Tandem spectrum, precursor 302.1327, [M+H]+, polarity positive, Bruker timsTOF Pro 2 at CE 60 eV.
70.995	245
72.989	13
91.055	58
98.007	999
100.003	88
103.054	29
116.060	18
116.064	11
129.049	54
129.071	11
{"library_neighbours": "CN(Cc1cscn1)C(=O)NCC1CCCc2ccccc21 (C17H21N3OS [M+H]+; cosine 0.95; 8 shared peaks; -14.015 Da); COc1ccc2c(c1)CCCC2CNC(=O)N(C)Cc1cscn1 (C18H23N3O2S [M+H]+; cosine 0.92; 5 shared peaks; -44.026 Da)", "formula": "C16H19N3OS", "fragments": "129.049 C5H9N2S+, 98.007 C4H4NS+, 91.055 C7H7+", "smiles": "CN(Cc1cscn1)C(=O)NCC1(c2ccccc2)CC1"}
